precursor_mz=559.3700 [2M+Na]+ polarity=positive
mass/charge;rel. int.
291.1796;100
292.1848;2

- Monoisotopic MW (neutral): 268.1899
- Write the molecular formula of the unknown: C13H24N4O2
- How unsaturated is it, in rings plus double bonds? 4
- MS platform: Bruker timsTOF Pro 2
- Which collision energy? stepped 20/40/60 eV
- Collision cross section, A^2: 228.3
